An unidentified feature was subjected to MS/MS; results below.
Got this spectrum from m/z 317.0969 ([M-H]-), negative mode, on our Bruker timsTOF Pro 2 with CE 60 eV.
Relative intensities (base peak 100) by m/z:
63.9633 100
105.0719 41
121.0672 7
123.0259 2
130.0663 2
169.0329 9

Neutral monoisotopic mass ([M-H]-): 317.0969 + 1.0073 = 318.1042 Da
Filtering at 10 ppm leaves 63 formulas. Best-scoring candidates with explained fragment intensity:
C16H18N2O3S +1.1 ppm, 100%
C13H19FN2O4S -2.5 ppm, 100%
C10H19N6O2PS +4.4 ppm, 100%
Coverage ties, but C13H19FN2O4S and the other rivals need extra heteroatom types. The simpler C16H18N2O3S is right (+1.1 ppm; RDBE 9).
Assigned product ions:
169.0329 C8H9O2S-, loss of C8H8N2O
121.0672 C8H9O-, loss of C8H8N2O2S
105.0719 C8H9-, loss of C8H8N2O3S
63.9633 O2S-, loss of C16H17N2O
Matched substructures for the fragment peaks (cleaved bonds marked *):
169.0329 *S(=O)(=O)c1cc(C)ccc1C
121.0672 *C(=O)C(*)c1ccccc1
105.0719 *c1cc(C)ccc1C
Assigned: 2-(2,5-dimethylbenzenesulfonamido)-2-phenylacetamide / C16H18N2O3S / Cc1ccc(C)c(S(=O)(=O)NC(C(N)=O)c2ccccc2)c1
